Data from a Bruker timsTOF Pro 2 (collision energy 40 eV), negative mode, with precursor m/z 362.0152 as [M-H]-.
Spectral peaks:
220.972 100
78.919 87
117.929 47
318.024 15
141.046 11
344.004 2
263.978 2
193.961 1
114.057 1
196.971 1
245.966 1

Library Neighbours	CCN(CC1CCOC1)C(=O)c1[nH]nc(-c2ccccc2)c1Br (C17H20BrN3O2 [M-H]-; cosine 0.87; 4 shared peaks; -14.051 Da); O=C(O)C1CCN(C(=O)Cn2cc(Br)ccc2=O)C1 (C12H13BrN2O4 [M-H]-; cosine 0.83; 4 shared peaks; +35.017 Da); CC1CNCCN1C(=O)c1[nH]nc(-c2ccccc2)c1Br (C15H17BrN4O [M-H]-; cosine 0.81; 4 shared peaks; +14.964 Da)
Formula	C15H14BrN3O3
Groups	carboxylic acid, amide, benzene ring, pyrrolidine, pyrazole, aryl bromide
Smiles	O=C(O)C1CCN(C(=O)c2[nH]nc(-c3ccccc3)c2Br)C1
